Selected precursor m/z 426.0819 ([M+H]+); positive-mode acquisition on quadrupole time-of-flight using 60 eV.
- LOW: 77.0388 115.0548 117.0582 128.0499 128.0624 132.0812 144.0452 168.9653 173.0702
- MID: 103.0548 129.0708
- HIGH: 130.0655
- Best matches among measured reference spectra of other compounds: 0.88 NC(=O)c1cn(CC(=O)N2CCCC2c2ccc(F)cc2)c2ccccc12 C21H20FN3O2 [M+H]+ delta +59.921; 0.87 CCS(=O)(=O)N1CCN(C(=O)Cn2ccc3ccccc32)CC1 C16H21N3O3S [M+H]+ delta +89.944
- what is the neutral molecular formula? C21H20BrN3O2
- What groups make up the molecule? amide, benzene ring, indole, pyrrolidine, aryl bromide
- Structure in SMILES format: NC(=O)c1cn(CC(=O)N2CCCC2c2cccc(Br)c2)c2ccccc12
- What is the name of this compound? 1-{2-[2-(3-bromophenyl)pyrrolidin-1-yl]-2-oxoethyl}-1H-indole-3-carboxamide
